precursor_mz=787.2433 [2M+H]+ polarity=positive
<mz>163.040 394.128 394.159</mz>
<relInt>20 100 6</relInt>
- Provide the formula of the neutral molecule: C20H18F3NO4
- Unsaturation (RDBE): 11
- 2D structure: O=C(c1cccc2c1OCCO2)N1CCOC(c2cccc(C(F)(F)F)c2)C1
- MS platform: Bruker timsTOF Pro 2
- Collision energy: 40 eV
- Collision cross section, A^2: 282.3
